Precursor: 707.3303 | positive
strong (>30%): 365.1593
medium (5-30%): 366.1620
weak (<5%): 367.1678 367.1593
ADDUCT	[2M+Na]+
NEUTRAL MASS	342.1692
FORMULA	C18H22N4O3
INSTRUMENT	Bruker timsTOF Pro 2
COLLISION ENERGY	40 eV
CCS	250.2
